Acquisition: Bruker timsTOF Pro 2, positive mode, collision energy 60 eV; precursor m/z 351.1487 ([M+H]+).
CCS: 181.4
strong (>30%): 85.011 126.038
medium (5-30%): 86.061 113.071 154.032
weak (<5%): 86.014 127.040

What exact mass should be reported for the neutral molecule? 350.1413. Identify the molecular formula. C16H22N4O3S. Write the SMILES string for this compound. o1c(C(C)C)nnc1C1COCCN1C(=O)Cc1nc(C)sc1C.
